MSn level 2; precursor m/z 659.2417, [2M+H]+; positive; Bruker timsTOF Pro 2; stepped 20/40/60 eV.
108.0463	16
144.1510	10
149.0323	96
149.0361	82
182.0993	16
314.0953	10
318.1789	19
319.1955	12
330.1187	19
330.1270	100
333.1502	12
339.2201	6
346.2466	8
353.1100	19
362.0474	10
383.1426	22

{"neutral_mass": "329.1176", "formula": "C17H16FN3O3", "smiles": "NC(=O)c1ncccc1C(=O)N1CCOC(c2ccccc2F)C1"}
